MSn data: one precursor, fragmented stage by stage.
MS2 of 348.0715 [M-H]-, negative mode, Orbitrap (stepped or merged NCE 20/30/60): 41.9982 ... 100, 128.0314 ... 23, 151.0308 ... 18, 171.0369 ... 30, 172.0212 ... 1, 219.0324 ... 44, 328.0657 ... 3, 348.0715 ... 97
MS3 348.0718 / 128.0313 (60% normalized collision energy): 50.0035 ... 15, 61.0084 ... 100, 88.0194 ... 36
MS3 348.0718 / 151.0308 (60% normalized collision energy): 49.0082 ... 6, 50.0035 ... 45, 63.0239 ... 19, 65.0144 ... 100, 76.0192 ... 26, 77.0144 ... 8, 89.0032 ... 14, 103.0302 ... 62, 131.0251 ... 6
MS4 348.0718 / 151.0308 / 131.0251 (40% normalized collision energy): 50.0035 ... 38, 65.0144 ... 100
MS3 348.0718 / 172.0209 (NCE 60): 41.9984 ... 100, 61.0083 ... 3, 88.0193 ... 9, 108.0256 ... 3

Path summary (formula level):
C17H13ClF2N3O-, minus C11H9ClN2O gives C6H4F2N-
C17H13ClF2N3O-, minus C10H9ClFN gives C7H4FN2O-, minus FH gives C7H3N2O-
Which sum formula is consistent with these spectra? C17H14ClF2N3O
Report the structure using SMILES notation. c1ccncc1C(F)(F)C(=O)NCCc1c[nH]c2ccc(Cl)cc12
